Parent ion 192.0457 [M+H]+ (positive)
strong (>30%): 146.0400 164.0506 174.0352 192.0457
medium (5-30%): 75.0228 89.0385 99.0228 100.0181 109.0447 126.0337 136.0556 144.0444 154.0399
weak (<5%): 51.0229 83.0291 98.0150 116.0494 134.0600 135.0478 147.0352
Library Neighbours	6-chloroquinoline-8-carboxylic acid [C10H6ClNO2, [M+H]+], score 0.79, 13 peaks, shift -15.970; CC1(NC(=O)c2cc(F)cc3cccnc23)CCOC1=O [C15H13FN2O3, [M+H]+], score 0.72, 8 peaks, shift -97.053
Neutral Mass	191.0383
Formula	C10H6FNO2
Smiles	c1(C(=O)O)cc(F)cc2cccnc12
Name	6-Fluoroquinoline-8-carboxylic acid
Instrument	Orbitrap ID-X, MSn scans merged into one pseudo-MS2
Collision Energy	stepped or merged NCE 20/40/45/60
